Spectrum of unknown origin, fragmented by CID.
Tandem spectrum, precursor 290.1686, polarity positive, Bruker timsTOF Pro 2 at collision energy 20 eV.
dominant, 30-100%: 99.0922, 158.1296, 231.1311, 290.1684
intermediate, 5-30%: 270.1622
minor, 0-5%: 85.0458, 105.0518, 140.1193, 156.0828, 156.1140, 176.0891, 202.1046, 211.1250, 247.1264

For [M+H]+ the neutral molecule weighs 290.1686 - 1.0073 = 289.1613.
Only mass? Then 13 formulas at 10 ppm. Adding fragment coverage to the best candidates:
C13H24FN3OS -3.8 ppm, 53%
C13H21F2N3O2 +3.9 ppm, 99%
C16H20FN3O +7.9 ppm, 53%
C12H23N3O5 -8.5 ppm, 51%
m/z 105.0518 unexplained by C16H20FN3O; explained by C13H21F2N3O2 as C5H7F2+.
Fragment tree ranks C13H21F2N3O2 first (+3.9 ppm, RDBE 4).
Breaking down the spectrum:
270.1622 C13H21FN3O2+, loss of hydrogen fluoride (FH)
231.1311 C11H17F2N2O+, loss of C2H5NO
176.0891 C8H12F2NO+, loss of C5H10N2O
158.1296 C7H16N3O+, loss of C6H6F2O
99.0922 C5H11N2+, loss of C8H11F2NO2
Which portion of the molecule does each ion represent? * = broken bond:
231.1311 *CN1CCN(C(=O)C2CCC(F)(F)C2)CC1
158.1296 *N1CCN(CC(=O)NC)CC1
99.0922 *CN1CCN(*)CC1
Conclusion: 2-[4-(3,3-difluorocyclopentanecarbonyl)piperazin-1-yl]-N-methylacetamide, C13H21F2N3O2, CNC(=O)CN1CCN(C(=O)C2CCC(F)(F)C2)CC1.
